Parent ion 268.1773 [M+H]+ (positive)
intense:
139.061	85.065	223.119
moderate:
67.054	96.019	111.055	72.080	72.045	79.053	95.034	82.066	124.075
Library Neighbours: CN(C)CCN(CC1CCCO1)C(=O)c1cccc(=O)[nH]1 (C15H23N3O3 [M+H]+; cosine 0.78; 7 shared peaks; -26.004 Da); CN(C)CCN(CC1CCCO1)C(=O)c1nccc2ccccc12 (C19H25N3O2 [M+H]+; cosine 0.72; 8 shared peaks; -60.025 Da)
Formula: C12H21N5O2
Fragments: 111.055 C5H7N2O+, 96.019 C3H2N3O+, 85.065 C5H9O+, 82.066 C5H8N+, 72.080 C4H10N+, 67.054 C5H7+
Groups: amide, tertiary amine
Smiles: N(C)(C)CCN(CC1CCCO1)C(=O)c1c[nH]nn1
Instrument: Bruker timsTOF Pro 2
Collision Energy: 40 eV
Ccs: 160.6
